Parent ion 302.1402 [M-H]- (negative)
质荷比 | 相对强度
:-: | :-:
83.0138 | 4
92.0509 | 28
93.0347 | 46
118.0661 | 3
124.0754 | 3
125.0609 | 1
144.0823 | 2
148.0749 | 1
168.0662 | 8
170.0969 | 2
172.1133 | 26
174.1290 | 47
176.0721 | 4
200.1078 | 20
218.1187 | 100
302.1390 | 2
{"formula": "C17H21NO4", "fragments": "218.1187 C13H16NO2-, 174.1290 C12H16N-, 93.0347 C6H5O-", "smiles": "O=C(O)C1CCC(NC(=O)C2(Oc3ccccc3)CC2)CC1", "instrument": "Bruker timsTOF Pro 2", "collision_energy": "40 eV", "ccs": "175.2"}
